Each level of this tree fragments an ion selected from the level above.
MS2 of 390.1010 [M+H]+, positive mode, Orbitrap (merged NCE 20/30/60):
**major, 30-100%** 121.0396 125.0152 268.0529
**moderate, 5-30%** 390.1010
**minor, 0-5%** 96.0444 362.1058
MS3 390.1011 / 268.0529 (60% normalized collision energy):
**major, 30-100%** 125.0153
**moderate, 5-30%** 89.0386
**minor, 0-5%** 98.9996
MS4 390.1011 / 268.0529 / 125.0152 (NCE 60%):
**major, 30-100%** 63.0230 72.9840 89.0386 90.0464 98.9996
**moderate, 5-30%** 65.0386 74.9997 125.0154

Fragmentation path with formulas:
C22H17ClN3O2+, minus C6H6N2O gives C16H11ClNO+, minus C9H5NO gives C7H6Cl+
formula: C22H16ClN3O2
class: Indoles and derivatives / N-alkylindoles
name: Indibulin
smiles: O=C(Nc1ccncc1)C(=O)c1cn(Cc2ccc(Cl)cc2)c2ccccc12
